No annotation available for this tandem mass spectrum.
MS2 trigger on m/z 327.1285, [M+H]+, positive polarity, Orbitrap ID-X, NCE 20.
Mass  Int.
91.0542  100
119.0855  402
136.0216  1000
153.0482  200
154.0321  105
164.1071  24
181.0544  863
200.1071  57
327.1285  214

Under [M+H]+, neutral M equals 327.1285 - 1.0073 = 326.1212 Da.
Candidate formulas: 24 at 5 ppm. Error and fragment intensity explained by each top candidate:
C14H19FN4O2S -0.2 ppm, 100%
C15H23N2O2PS -1.7 ppm, 69%
C17H18N4OS +3.3 ppm, 100%
Tied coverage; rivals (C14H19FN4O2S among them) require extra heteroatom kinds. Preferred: C17H18N4OS, +3.3 ppm, RDBE 11.
Working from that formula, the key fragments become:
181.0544 C7H9N4S+, loss of C10H10O
119.0855 C9H11+, loss of C8H8N4OS
91.0542 C7H7+, loss of C10H12N4OS; benzyl/tropylium
Fragmentation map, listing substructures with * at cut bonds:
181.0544 *NCc1cn(-c2cccs2)nn1
119.0855 *C(CC)c1ccccc1
91.0542 *C(*)c1ccccc1
Answer: C17H18N4OS, CCC(C(=O)NCc1cn(-c2cccs2)nn1)c1ccccc1
